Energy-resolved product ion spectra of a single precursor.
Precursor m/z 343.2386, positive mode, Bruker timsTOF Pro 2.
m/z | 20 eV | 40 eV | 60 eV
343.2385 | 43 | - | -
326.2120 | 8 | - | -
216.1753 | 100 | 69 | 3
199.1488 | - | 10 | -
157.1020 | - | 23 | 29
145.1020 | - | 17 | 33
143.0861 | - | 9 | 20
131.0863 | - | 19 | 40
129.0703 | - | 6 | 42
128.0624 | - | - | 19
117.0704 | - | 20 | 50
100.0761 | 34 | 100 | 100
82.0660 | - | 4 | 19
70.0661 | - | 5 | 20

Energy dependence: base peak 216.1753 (C15H22N+) at low CE -> 100.0761 (C5H10NO+) at high CE.
Q: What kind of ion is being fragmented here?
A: [M+H]+
Q: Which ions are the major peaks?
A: 216.1753 C15H22N+, 157.1020 C12H13+, 145.1020 C11H13+, 143.0861 C11H11+, 131.0863 C10H11+, 129.0703 C10H9+, 128.0624 C10H8+, 117.0704 C9H9+
Q: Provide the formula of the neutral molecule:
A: C21H30N2O2
Q: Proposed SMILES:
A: c1ccc2c(c1)C1(CCCC2)CCCN(C(=O)C2(N)CCOCC2)C1
